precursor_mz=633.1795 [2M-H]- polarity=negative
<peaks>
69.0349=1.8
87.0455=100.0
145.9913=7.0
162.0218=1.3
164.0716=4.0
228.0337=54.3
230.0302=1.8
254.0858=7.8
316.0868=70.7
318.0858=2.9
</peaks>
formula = C13H19NO6S
precursor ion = C26H37N2O12S2-
groups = carboxylic acid, alcohol, sulfonamide, piperidine, furan
smiles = CC(C)(C(=O)O)C1(O)CCN(S(=O)(=O)c2ccoc2)CC1
instrument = Bruker timsTOF Pro 2
collision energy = 60 eV
ccs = 239.1
